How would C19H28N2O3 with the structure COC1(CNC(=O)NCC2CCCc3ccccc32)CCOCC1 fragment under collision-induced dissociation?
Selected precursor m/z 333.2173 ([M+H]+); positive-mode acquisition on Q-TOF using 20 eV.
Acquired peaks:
# Abundant [above 30% of base peak]
301.1919 [C18H25N2O2+]
# Less abundant [5-30%]
97.0644 [C6H9O+], 114.0916 [C6H12NO+], 198.0680, 271.1806 [C17H23N2O+], 333.2183 [C19H29N2O3+]
# Low abundance [below 5%]
84.0815 [C5H10N+], 96.0813 [C6H10N+], 145.1015 [C11H13+]
